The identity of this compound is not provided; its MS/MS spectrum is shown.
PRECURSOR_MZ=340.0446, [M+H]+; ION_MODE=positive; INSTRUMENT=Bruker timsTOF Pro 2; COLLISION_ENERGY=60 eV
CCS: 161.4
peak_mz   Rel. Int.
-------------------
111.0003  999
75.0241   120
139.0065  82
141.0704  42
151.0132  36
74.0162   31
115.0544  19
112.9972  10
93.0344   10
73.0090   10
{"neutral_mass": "339.0366", "precursor_ion": "C12H19ClNO4S2+", "fragments": "111.0003 C6H4Cl+, 75.0241 C6H3+, 74.0162 C6H2+", "formula": "C12H18ClNO4S2", "rdbe": "4", "groups": "sulfonamide, benzene ring, aryl chloride", "smiles": "CCN(C(C)CS(C)(=O)=O)S(=O)(=O)c1ccccc1Cl"}
